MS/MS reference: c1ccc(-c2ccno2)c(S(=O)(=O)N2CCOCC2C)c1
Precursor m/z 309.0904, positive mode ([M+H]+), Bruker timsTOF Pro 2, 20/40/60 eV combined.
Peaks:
1) 76.0315,0.08 (C6H4+)
2) 89.0391,0.27
3) 100.0762,0.04 (C5H10NO+)
4) 102.0919,0.28 (C5H12NO+)
5) 104.0261,0.37
6) 116.0499,0.41 (C8H6N+)
7) 144.0450,0.11 (C9H6NO+)
8) 151.9929,0.07 (C7H4O2S+)
9) 208.0067,1.00 (C9H6NO3S+)
10) 210.0225,0.04 (C9H8NO3S+)
11) 251.0485,0.05 (C11H11N2O3S+)
12) 309.0901,0.04 (C14H17N2O4S+)
